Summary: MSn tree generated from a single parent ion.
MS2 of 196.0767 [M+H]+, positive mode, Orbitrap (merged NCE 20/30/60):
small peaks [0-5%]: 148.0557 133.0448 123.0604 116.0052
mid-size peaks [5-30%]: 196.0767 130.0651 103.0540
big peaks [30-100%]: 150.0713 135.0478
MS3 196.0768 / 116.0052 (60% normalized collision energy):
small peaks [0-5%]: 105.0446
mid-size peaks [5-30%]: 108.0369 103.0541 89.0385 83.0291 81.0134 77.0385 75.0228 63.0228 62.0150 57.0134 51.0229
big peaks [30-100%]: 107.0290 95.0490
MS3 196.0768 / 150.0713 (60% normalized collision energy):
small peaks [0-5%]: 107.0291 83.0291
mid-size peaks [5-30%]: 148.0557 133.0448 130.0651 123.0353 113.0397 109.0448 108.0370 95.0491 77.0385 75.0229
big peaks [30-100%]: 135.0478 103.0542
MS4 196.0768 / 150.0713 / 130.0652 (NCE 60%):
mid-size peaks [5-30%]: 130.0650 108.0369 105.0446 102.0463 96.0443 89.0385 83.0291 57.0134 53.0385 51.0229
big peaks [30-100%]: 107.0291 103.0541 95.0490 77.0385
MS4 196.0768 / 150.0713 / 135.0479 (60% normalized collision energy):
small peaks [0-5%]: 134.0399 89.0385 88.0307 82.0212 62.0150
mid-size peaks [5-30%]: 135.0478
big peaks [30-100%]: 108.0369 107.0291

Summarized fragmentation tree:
C10H11FNO2+, minus C2H10NO2 gives C8HF+
C10H11FNO2+, minus CH2O2 gives C9H9FN+, minus FH gives C9H8N+
C10H11FNO2+, minus CH2O2 gives C9H9FN+, minus CH3 gives C8H6FN+
1. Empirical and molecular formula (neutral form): C10H10FNO2
2. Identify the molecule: 7-fluoro-1,2,3,4-tetrahydroquinoline-4-carboxylic acid
3. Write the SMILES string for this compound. O=C(O)C1CCNc2cc(F)ccc21
